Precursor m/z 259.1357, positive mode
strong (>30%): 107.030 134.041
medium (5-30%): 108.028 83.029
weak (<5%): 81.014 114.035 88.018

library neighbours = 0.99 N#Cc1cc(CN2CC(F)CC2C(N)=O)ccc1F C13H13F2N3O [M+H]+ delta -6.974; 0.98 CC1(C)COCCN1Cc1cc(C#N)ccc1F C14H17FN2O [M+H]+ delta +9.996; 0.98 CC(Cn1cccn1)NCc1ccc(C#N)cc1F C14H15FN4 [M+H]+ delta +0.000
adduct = [M+H]+
formula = C14H15FN4
rdbe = 9
smiles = CC(Cn1cccn1)NCc1cc(C#N)ccc1F
instrument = Bruker timsTOF Pro 2
collision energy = 60 eV
ccs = 160.2
